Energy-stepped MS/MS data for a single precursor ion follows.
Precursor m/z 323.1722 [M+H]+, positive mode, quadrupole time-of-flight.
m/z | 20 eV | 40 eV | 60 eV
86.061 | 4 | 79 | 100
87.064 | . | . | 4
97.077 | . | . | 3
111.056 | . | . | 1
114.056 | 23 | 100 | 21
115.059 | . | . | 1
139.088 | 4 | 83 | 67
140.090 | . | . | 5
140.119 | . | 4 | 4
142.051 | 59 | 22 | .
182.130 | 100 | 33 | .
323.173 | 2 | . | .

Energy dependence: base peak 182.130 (C9H16N3O+) at low CE -> 86.061 (C4H8NO+) at high CE.
1. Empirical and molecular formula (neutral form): C15H22N4O4
2. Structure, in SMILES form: O=C1COCCN1CC(=O)N1CCCC(c2nnc(C)o2)C1C
3. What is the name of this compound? 4-{2-[(2S,3S)-2-methyl-3-(5-methyl-1,3,4-oxadiazol-2-yl)piperidin-1-yl]-2-oxoethyl}morpholin-3-one
